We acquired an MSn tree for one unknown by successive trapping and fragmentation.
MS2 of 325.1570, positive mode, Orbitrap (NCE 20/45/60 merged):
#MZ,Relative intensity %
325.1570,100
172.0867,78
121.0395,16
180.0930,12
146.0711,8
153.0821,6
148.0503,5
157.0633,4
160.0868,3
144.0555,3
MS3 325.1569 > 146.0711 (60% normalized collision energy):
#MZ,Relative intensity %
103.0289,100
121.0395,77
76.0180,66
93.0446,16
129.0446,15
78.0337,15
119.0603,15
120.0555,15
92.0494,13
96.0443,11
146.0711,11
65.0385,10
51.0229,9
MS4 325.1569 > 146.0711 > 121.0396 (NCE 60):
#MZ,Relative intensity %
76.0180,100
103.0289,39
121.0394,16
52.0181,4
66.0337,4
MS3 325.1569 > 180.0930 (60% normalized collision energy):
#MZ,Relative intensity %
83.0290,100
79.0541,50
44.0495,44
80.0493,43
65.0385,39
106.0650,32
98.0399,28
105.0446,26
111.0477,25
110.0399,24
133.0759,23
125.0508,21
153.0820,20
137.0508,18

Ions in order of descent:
C17H18FN6+ -(C9H10FN3)-> C8H8N3+
C17H18FN6+ -(C8H7N3)-> C9H11FN3+
Q: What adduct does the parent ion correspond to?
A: [M+H]+
Q: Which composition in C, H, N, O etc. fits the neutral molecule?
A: C17H17FN6
Q: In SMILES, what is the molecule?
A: C1CC1c1ncnc(N2CCN(c3cccc(C#N)n3)CC2)c1F
Q: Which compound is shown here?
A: 6-[4-(6-Cyclopropyl-5-fluoropyrimidin-4-yl)piperazin-1-yl]pyridine-2-carbonitrile
